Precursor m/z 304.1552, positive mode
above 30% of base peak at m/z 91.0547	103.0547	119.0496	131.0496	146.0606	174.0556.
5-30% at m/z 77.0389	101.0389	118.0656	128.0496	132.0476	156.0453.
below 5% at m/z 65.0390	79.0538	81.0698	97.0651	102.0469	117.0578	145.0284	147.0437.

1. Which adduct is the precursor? [M+H]+
2. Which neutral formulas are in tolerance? C8H23FN5O4P (+2.5 ppm), C17H21NO4 (+2.9 ppm), C15H23F2NOS (+3.6 ppm), C12H21F4NO3 (+7.1 ppm), C12H19F2N5O2 (-9.1 ppm); 23 CHNOPSFCl formulas within 10 ppm
3. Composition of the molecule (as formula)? C17H21NO4
4. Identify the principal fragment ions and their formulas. 146.0606 C9H8NO+, 131.0496 C9H7O+, 91.0547 C7H7+
5. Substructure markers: 77.0389 = phenyl
6. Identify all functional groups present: amide; methoxy; benzene ring; furan
7. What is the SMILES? COCc1c(C(=O)NC2(C)CCOCC2)oc2ccccc12
8. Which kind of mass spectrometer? Bruker timsTOF Pro 2
9. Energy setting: 60 eV
10. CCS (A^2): 173.6
